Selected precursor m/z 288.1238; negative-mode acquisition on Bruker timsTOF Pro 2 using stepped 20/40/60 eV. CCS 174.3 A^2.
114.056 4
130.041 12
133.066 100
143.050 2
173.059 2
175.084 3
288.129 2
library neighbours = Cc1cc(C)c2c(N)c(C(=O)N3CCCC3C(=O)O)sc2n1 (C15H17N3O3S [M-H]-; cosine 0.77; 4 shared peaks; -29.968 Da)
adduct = [M-H]-
neutral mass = 289.1314
candidate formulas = C16H19NO4 (-1.1 ppm), C11H19F4NO3 (+3.4 ppm), C17H20FNS (+3.6 ppm), C8H20FN3O7 (+8.8 ppm); 23 CHNOPSFCl formulas within 10 ppm
formula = C16H19NO4
fragments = 133.066 C9H9O-, 130.041 C9H6O-, 114.056 C5H8NO2-
smiles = O=C(O)C1CCCN1C(=O)COc1ccc2c(c1)CCC2
